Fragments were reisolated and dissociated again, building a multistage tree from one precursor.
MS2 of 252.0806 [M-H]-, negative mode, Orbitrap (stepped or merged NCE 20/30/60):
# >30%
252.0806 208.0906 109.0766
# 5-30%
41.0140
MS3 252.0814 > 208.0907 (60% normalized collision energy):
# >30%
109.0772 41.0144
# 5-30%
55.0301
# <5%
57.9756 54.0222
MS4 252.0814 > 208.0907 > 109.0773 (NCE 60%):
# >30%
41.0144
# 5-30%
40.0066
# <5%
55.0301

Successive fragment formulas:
C11H14N3O2S- -(CO2)-> C10H14N3S-
Which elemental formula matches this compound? C11H15N3O2S. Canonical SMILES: O=C(O)C1CCCN(c2nc(C3CC3)ns2)C1.
